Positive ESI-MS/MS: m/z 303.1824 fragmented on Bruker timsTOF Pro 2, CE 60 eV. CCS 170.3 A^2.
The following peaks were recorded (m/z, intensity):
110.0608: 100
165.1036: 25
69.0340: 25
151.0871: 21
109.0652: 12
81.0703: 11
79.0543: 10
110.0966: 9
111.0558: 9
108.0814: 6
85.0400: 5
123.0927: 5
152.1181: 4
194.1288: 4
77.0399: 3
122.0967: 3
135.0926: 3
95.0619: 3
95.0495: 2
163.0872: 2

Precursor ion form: [M+H]+
What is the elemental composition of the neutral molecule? C16H22N4O2
Which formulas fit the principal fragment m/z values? 165.1036 C9H13N2O+; 151.0871 C8H11N2O+; 110.0608 C6H8NO+
Report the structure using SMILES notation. Cc1oc(C)nc1CN1CC2CCCC2(c2nnc(C)o2)C1
